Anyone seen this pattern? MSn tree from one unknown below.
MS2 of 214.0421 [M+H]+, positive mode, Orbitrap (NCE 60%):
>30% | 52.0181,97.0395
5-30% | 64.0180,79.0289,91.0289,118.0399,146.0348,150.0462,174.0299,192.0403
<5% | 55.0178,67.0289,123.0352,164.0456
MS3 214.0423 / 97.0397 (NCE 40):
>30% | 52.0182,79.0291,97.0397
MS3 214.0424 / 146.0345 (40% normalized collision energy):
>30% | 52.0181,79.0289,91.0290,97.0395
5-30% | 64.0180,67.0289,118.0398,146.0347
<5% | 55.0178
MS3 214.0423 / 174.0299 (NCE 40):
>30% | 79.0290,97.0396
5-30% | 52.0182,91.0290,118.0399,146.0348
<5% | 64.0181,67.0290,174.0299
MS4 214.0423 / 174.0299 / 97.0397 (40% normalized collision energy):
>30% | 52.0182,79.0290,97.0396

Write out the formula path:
C8H6F2N3O2+, minus CH2F2O gives C7H4N3O+
C8H6F2N3O2+, minus F2H2 gives C8H4N3O2+
Q: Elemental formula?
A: C8H5F2N3O2
Q: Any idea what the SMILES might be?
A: O=C(O)c1c(C(F)F)nc2cnccn12
